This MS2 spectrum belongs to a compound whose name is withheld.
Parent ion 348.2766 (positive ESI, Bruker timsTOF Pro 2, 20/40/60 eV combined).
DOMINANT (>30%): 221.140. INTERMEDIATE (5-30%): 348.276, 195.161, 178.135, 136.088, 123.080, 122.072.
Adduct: [M+H]+
Neutral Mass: 347.2685
Precursor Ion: C19H34N5O+
Fragments: 221.140 C11H17N4O+, 178.135 C10H16N3+, 122.072 C6H8N3+
Formula: C19H33N5O
Rdbe: 6
Groups: urea
Smiles: CC1CCC(NC(=O)NCCCc2nnc3n2CCCCC3)C(C)C1
